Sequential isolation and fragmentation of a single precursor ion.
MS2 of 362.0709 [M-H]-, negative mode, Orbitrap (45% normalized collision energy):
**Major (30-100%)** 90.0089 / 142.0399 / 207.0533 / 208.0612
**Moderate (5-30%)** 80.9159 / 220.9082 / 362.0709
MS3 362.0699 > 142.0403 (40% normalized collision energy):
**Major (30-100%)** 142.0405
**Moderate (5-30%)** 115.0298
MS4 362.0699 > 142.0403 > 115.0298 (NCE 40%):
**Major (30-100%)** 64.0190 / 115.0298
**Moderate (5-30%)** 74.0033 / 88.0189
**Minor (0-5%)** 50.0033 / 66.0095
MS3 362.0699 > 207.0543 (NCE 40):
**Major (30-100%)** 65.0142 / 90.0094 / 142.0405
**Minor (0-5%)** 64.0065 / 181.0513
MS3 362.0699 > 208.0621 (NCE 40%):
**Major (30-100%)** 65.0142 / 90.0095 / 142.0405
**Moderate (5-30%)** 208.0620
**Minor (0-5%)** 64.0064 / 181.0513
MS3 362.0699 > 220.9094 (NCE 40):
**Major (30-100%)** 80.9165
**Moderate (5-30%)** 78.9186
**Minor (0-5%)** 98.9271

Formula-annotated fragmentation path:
C18H12N5O2S- -(C7H7O2S)-> C11H5N5-
C18H12N5O2S- -(C7H6O2S)-> C11H6N5-
Top-ranked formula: C18H13N5O2S
Deduced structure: n1c(NS(=O)(=O)c2ccccc2C)c(C#N)cn2c1nc1ccccc12
